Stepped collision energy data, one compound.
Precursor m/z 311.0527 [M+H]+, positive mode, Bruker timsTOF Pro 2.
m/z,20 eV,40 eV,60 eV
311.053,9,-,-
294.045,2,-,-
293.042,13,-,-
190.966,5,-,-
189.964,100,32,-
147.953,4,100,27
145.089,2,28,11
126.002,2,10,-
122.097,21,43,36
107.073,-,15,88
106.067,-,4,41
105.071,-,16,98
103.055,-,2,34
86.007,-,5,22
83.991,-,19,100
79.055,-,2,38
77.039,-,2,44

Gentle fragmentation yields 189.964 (C5H4NO3S2+) as the main ion, while stronger fragmentation makes 83.991 (C3H2NS+) the main ion.
Major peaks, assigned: 293.042 C13H13N2O2S2+, 189.964 C5H4NO3S2+, 147.953 C3H2NO2S2+, 145.089 C10H11N+, 122.097 C8H12N+, 107.073 C7H9N+, 105.071 C8H9+, 103.055 C8H7+. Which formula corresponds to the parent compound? C13H14N2O3S2. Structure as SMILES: Cc1cc(C)cc(NC(=O)CS(=O)(=O)c2nccs2)c1.
